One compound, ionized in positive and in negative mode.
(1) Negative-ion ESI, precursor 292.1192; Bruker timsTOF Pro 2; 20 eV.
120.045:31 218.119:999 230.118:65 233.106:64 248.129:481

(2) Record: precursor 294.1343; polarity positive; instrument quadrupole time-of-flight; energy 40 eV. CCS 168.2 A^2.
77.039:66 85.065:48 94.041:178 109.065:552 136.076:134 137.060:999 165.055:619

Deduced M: 293.1265 from 292.1192 as [M-H]-, 293.1270 from 294.1343 as [M+H]+.
Question: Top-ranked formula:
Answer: C15H19NO5
Question: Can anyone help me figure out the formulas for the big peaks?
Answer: from the [M-H]- precursor, 248.129 C14H18NO3-; 233.106 C13H15NO3-; 230.118 C14H16NO2-; 218.119 C13H16NO2-; 120.045 C7H6NO-
Question: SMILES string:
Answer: COc1ccc(C(NC(=O)C2CCCOC2)C(=O)O)cc1
Question: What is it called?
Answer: 2-(4-methoxyphenyl)-2-[(oxan-3-yl)formamido]acetic acid
